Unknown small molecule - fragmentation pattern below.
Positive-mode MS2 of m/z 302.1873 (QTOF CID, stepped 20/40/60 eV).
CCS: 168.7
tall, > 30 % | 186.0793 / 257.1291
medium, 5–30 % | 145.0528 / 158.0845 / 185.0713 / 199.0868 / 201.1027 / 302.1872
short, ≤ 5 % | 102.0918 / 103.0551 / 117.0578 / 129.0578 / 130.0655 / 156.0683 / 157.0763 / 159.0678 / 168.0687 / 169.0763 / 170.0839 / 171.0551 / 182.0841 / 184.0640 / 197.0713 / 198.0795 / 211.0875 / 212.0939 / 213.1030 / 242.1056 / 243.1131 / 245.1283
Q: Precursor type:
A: [M+H]+
Q: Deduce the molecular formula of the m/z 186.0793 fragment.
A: C11H10N2O+
Q: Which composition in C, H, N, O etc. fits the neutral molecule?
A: C17H23N3O2
Q: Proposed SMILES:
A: COc1cccc2c(N3CCOC(CN(C)C)C3)nccc12
